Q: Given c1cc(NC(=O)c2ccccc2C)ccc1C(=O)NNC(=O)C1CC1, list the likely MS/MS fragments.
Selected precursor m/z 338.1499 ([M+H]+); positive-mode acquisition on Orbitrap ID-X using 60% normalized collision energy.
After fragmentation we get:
91.054   14 C7H7+;
109.064   7;
119.049   100 C8H7O+;
121.028   3
